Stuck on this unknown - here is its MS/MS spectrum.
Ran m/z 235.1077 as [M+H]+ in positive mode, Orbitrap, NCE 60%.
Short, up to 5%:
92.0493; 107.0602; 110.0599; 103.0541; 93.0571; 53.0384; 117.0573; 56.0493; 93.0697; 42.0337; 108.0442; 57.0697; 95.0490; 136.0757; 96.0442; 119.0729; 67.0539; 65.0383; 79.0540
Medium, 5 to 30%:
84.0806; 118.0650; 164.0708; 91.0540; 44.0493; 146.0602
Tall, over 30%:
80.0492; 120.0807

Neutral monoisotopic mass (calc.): 234.1004. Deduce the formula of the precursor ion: C12H15N2O3+. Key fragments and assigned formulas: 164.0708 C9H10NO2+, 146.0602 C9H8NO+, 120.0807 C8H10N+, 118.0650 C8H8N+, 92.0493 C6H6N+, 84.0806 C5H10N+, 80.0492 C5H6N+, 44.0493 C2H6N+. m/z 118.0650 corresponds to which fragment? C8H8N+. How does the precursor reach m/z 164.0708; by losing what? C3H5NO. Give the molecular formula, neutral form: C12H14N2O3. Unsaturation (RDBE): 7. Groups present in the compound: carboxylic acid; lactam; pyridine. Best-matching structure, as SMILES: C1C(=O)N(CC)C(c2cccnc2)C1C(=O)O.
